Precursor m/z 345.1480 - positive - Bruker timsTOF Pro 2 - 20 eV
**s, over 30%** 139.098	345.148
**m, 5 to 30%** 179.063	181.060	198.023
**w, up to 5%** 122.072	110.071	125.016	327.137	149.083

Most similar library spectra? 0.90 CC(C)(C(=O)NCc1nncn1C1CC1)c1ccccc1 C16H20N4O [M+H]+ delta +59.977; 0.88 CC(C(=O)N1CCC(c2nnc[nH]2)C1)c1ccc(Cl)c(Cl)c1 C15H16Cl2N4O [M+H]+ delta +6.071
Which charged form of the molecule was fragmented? [M+H]+
Neutral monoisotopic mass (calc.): 344.1404
Formulas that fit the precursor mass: C18H21ClN4O (+1.0 ppm), C16H26ClN2O2P (-3.8 ppm), C12H26Cl2N4O3 (+7.3 ppm); 70 CHNOPSFCl formulas within 10 ppm
What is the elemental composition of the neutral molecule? C18H21ClN4O
Formula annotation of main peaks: 179.063 C11H12Cl+, 139.098 C6H11N4+, 122.072 C6H8N3+
Rings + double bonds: 10
2D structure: C1CCC(C(=O)NCc2nncn2C2CC2)(c2ccc(Cl)cc2)C1
